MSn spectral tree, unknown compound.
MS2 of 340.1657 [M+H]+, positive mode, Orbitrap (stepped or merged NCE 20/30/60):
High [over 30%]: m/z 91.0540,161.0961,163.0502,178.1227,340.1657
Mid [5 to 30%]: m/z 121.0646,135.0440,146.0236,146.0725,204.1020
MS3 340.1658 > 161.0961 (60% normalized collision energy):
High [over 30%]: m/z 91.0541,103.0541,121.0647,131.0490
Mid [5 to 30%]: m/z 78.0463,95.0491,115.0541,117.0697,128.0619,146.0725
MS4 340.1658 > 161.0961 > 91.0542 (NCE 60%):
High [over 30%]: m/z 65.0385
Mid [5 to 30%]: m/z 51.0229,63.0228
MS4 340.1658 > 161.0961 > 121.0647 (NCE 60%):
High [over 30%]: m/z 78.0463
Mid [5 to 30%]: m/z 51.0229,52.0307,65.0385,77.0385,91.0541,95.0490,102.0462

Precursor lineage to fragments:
C19H22N3O3+ -(C8H9N3O2)-> C11H13O+ -(C4H6O)-> C7H7+
C19H22N3O3+ -(C8H9N3O2)-> C11H13O+ -(C3H4)-> C8H9O+
{"formula": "C19H21N3O3", "smiles": "COc1ccc(C2CCN(C(=O)Nc3ccc(C(N)=O)cc3)C2)cc1"}
